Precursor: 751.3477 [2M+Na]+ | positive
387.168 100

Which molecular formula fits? C22H24N2O3. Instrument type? Bruker timsTOF Pro 2. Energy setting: 40 eV. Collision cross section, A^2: 282.6.
